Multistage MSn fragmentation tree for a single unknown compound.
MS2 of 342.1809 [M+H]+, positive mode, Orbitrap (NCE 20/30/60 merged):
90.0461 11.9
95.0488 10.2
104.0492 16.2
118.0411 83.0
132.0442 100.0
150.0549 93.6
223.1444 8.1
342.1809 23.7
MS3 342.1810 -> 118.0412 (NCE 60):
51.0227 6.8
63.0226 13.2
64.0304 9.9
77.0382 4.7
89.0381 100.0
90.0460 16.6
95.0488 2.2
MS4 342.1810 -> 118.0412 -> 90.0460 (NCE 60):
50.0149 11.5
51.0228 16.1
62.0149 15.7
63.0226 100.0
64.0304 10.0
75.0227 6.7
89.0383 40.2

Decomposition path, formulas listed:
C19H24N3O3+ -(C11H18N3O2)-> C8H6O+ -(CO)-> C7H6+
Formula	C19H23N3O3
Class	N-phenylureas
Name	Nexturastat A
Smiles	CCCCN(Cc1ccc(C(=O)NO)cc1)C(=O)Nc1ccccc1
